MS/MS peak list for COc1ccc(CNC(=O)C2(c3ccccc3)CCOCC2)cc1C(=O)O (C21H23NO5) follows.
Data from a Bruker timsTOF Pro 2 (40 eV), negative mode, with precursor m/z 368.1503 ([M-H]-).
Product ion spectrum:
119.050 999 C8H7O-
129.073 447 C10H9-
122.048 276
